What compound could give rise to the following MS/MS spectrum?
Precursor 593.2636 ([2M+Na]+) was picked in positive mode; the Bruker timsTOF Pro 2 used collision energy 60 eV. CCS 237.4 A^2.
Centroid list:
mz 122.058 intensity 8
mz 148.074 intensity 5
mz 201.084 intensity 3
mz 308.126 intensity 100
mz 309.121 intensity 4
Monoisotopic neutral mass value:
285.1365
Which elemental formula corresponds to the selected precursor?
C34H38N2NaO6+
Which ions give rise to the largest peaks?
308.126 C17H19NNaO3+, 148.074 C7H11NNaO+, 122.058 C5H9NNaO+
So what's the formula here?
C17H19NO3
Which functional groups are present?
amide; alcohol; benzene ring; piperidine
SMILES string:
O=C(COc1ccc2ccccc2c1)N1CCCC(O)C1
